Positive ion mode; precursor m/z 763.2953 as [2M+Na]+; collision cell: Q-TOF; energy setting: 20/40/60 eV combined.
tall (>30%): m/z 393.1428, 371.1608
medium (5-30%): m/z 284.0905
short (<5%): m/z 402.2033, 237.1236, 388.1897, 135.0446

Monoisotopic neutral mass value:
370.1529
What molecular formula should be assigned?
C20H22N2O5
What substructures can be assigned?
amide, methoxy, benzene ring, morpholine, furan
What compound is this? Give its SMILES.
COc1ccc(C(=O)N2CCOCC2)cc1NC(=O)C1CC1c1ccco1
